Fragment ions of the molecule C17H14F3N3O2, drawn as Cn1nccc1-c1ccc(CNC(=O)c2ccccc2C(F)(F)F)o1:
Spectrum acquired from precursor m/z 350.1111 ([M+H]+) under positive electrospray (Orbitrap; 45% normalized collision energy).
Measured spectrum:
133.0758 35
147.0551 62
149.0708 22
161.0708 999
173.0208 189
350.1106 124
